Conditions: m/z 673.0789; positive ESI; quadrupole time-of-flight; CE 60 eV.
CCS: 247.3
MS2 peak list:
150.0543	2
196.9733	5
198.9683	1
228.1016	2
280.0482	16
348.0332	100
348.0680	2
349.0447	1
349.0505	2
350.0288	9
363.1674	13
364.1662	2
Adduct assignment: [2M+Na]+
What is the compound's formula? C14H15NO4S2
Precursor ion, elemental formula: C28H30N2NaO8S4+
Top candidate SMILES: O=S(=O)(c1csc2ccccc12)N1C(C)CCC1C(=O)O
